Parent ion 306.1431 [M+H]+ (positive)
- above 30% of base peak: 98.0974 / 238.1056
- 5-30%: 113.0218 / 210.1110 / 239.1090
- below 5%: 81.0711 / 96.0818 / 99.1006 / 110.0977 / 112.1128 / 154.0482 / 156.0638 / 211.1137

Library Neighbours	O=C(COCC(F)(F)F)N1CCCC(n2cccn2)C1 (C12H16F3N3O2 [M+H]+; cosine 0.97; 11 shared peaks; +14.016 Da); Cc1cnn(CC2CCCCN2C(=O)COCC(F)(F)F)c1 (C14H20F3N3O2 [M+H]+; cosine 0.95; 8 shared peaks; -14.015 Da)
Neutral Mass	305.1351
Formula	C13H18F3N3O2
Fragments	238.1056 C10H15F3NO2+, 113.0218 C3H4F3O+, 98.0974 C6H12N+
Groups	amide; piperidine; pyrazole; trifluoromethyl
Smiles	C1(Cn2cccn2)CCCCN1C(=O)COCC(F)(F)F
Instrument	Bruker timsTOF Pro 2
Collision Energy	40 eV
Ccs	161.3
